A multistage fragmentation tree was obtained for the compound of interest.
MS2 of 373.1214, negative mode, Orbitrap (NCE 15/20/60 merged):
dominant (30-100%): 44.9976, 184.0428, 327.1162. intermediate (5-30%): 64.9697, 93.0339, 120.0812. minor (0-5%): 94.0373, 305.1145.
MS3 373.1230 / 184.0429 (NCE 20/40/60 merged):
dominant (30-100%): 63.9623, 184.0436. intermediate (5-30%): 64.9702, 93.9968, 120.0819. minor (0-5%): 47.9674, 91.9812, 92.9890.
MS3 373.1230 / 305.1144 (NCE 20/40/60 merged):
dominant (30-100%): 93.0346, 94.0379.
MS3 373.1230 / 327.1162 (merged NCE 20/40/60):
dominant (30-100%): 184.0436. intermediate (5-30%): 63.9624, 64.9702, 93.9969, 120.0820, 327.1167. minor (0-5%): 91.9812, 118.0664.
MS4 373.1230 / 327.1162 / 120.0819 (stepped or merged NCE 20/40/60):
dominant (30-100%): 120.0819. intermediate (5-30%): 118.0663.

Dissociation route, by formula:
C19H21N2O4S-, minus C11H11NO2 gives C8H10NO2S-
C19H21N2O4S-, minus CH2O2 gives C18H19N2O2S-
Adduct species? [M+HCOO]-. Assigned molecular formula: C18H20N2O2S. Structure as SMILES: Cc1ccc(S(=O)(=O)N(C)CCc2c[nH]c3ccccc23)cc1. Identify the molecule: N-[2-(1H-indol-3-yl)ethyl]-N,4-dimethylbenzenesulfonamide.
